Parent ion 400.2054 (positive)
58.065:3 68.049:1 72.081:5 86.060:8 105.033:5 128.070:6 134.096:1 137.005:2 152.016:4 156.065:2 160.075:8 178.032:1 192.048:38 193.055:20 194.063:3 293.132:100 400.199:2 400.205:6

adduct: [M+H]+
candidate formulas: C22H29N3O2S (+0.2 ppm), C22H26F5N (-1.0 ppm), C17H32F2NO5P (-1.2 ppm), C11H26FN9O6 (-2.2 ppm); 37 CHNOPSFCl formulas within 5 ppm
formula: C22H29N3O2S
smiles: c1cccc(N(C)CCN(C)C(=O)c2ccccc2SCC(=O)NC(C)C)c1
instrument: Orbitrap ID-X
collision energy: merged NCE 20/30/60
